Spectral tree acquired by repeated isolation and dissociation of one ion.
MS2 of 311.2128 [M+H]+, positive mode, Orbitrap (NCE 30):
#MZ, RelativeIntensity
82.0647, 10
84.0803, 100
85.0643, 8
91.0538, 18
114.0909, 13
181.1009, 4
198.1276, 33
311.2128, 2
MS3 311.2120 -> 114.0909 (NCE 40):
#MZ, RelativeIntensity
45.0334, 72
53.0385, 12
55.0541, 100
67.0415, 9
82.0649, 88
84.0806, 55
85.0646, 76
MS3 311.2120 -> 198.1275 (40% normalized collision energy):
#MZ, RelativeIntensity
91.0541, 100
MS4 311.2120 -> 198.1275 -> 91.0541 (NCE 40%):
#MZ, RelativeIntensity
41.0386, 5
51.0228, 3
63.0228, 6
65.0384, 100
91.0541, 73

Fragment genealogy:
C20H27N2O+ -(C14H15N)-> C6H12NO+
C20H27N2O+ -(C6H11NO)-> C14H16N+ -(C7H9N)-> C7H7+
Which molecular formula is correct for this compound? C20H26N2O. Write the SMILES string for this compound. COC1CNCCC1N(Cc1ccccc1)Cc1ccccc1.
